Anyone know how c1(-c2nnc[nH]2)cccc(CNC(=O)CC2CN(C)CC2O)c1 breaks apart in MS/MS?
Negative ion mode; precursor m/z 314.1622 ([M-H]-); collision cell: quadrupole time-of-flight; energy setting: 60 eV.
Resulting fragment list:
**strong [> 30 %]** 157.065 [C11H9O-] 171.068 [C9H7N4-]
**medium [5–30 %]** 199.063 [C10H7N4O-] 144.057 [C8H6N3-] 173.083 [C9H9N4-]
**weak [≤ 5 %]** 169.051 213.079 [C11H9N4O-] 156.054 102.034 [C7H4N-]
CCS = 173.6
